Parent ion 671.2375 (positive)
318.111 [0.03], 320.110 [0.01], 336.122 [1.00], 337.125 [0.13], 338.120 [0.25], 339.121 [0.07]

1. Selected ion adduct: [2M+H]+
2. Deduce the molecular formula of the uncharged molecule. C15H18ClN5O2
3. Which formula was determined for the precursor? C30H37Cl2N10O4+
4. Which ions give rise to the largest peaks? 336.122 C15H19ClN5O2+; 318.111 C15H17ClN5O+
5. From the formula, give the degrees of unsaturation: 9
6. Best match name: 1-(3-chloropyridine-4-carbonyl)-3-[(4-methyl-4H-1,2,4-triazol-3-yl)methyl]piperidin-3-ol
7. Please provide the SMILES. Cn1cnnc1CC1(O)CCCN(C(=O)c2ccncc2Cl)C1
8. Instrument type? Bruker timsTOF Pro 2
9. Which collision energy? 40 eV
10. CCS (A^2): 236.4
